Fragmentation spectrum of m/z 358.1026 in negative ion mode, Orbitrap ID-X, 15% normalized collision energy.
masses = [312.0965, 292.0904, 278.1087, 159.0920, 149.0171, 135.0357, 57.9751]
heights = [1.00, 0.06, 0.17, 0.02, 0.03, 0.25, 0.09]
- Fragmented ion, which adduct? [M+HCOO]-
- Formula: C17H16FN3S
- Which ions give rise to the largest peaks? 312.0965 C17H15FN3S-; 292.0904 C17H14N3S-; 57.9751 CNS-
- Structural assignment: Fc1ccccc1NC(=S)NCCc1c[nH]c2ccccc12
